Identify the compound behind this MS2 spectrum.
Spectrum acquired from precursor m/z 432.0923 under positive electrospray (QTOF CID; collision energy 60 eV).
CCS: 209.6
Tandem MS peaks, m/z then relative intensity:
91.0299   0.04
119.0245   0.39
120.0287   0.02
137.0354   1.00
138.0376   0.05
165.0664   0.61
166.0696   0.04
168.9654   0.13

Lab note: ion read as [M+H]+, so M = 432.0923 - 1.0073 = 431.0850 Da.
Elemental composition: C20H22BrN3O3, +1.3 ppm, RDBE 11.
Fragment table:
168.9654 C7H6Br+, loss of C13H17N3O3
165.0664 C8H9N2O2+, loss of C12H14BrNO
137.0354 C6H5N2O2+, loss of C14H18BrNO
119.0245 C6H3N2O+, loss of C14H20BrNO2
91.0299 C5H3N2+, loss of C15H20BrNO3
Possible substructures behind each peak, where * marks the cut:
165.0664 *C(=O)Nc1ccc(=O)n(CC)c1
137.0354 *C(=O)Nc1ccc(=O)n(*)c1
119.0245 *Cn1cc(N*)ccc1=O
Our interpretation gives N-[1-(4-bromophenyl)cyclopentyl]-N'-(1-ethyl-6-oxo-1,6-dihydropyridin-3-yl)ethanediamide (C20H22BrN3O3): C1CCCC1(NC(=O)C(=O)Nc1ccc(=O)n(CC)c1)c1ccc(Br)cc1
